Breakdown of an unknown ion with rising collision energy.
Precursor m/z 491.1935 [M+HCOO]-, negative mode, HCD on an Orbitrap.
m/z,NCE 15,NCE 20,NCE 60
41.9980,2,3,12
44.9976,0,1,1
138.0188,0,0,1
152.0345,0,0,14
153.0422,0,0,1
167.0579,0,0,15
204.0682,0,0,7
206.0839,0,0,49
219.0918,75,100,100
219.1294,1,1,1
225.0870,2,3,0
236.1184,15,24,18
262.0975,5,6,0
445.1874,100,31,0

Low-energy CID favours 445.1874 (C25H25N4O4-), whereas high-energy CID favours 219.0918 (C15H11N2-).
{"formula": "C25H26N4O4", "name": "1-[2-(1H-INDOL-3-YL)-2-(PYRIDIN-3-YL)ETHYL]-3-(3,4,5-TRIMETHOXYPHENYL)UREA", "smiles": "COc1cc(NC(=O)NCC(c2cccnc2)c2c[nH]c3ccccc23)cc(OC)c1OC"}
